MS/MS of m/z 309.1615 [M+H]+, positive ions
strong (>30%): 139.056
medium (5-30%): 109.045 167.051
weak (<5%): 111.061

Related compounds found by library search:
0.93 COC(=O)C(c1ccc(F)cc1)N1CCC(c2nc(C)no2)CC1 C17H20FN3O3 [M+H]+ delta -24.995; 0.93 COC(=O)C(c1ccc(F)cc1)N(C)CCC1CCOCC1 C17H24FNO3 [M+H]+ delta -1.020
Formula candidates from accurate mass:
C16H21FN2O3 (+2.0 ppm), C14H23F3N2S (+2.7 ppm), C10H22FN6O2P (+5.3 ppm), C13H25FN2O3S (-9.0 ppm); 27 CHNOPSFCl formulas within 10 ppm
From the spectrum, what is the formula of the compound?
C16H21FN2O3
Proposed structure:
COC(=O)C(c1ccc(F)cc1)N1CCCN(C(C)=O)CC1
Instrument:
Bruker timsTOF Pro 2
Energy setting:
40 eV
CCS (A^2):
167.7
